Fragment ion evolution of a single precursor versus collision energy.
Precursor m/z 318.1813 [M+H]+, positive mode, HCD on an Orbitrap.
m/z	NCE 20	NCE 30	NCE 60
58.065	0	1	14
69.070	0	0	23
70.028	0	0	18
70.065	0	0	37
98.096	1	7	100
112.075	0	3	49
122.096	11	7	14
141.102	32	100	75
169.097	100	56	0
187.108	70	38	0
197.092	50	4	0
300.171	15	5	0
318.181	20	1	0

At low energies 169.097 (C8H13N2O2+) dominates the spectrum; 98.096 (C6H12N+) does so at high energies.
Fragments	300.171 C17H22N3O2+; 197.092 C9H13N2O3+; 169.097 C8H13N2O2+; 141.102 C7H13N2O+; 122.096 C8H12N+; 112.075 C6H10NO+; 98.096 C6H12N+; 70.065 C4H8N+
Formula	C17H23N3O3
Smiles	CCC1(CC)NC(=O)N(CC(=O)Nc2cc(C)cc(C)c2)C1=O
